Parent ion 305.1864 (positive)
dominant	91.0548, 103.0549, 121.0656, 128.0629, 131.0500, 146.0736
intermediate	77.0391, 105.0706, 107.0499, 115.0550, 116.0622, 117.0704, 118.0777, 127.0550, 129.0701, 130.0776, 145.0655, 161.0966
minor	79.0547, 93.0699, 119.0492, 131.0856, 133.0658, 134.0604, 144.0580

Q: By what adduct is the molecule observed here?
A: [M+H]+
Q: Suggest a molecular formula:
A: C17H24N2O3
Q: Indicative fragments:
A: 91.0548 = benzyl/tropylium; 77.0391 = phenyl
Q: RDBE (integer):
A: 7
Q: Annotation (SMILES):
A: COc1ccc(C(NC(=O)NC2(CO)CCC2)C2CC2)cc1
Q: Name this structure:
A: 1-[cyclopropyl(4-methoxyphenyl)methyl]-3-[1-(hydroxymethyl)cyclobutyl]urea
Q: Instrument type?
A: Bruker timsTOF Pro 2
Q: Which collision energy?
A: 60 eV
Q: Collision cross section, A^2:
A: 172.2
